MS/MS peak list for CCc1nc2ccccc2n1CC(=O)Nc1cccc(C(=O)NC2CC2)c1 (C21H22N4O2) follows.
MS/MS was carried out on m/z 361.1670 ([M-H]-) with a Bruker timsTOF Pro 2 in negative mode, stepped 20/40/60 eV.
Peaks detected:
masses = { 117.046,130.051,143.063,145.077,201.068,201.087,361.166 };
heights = { 16,21,7,27,23,31,100 };
label = ["C7H5N2-","","","C9H9N2-","","","C21H21N4O2-"]
CCS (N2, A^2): 216.3
